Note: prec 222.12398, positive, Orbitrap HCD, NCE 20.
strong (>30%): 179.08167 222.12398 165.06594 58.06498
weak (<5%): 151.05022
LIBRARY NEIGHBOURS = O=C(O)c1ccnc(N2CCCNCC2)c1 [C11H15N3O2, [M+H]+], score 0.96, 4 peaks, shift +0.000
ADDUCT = [M+H]+
CANDIDATE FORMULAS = C11H15N3O2 (+1.3 ppm), C8H16FN3O3 (-3.9 ppm)
FORMULA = C11H15N3O2
FRAGMENTS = 179.08167 C9H11N2O2+; 165.06594 C8H9N2O2+; 58.06498 C3H8N+
GROUPS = carboxylic acid; secondary amine; pyridine
SMILES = O=C(O)c1ccc(N2CCCNCC2)nc1
